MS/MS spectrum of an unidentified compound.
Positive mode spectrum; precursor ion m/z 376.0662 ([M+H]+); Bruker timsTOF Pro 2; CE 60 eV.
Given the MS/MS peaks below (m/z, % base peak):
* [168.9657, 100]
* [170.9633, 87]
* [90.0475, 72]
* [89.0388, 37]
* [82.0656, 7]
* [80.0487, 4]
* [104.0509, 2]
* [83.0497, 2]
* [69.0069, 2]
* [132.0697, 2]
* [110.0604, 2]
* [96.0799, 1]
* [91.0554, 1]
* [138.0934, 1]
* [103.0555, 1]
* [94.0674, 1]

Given [M+H]+, one obtains M = 376.0662 - 1.0073 = 375.0589 Da.
The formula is C17H18BrN3O2 (+1.8 ppm, RDBE 10).
Sub-formulas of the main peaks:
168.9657 C7H6Br+, loss of C10H13N3O2
90.0475 C7H6+, loss of C10H13BrN3O2
89.0388 C7H5+, loss of C10H14BrN3O2
82.0656 C5H8N+, loss of C12H11BrN2O2
80.0487 C5H6N+, loss of C12H13BrN2O2
Substructures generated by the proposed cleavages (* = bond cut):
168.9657 *Cc1cccc(Br)c1
90.0475 *Cc1cccc(*)c1
89.0388 *Cc1cccc(*)c1
The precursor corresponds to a C17H18BrN3O2 species with structure CCc1noc(CC)c1Cc1nc(Cc2cccc(Br)c2)no1.
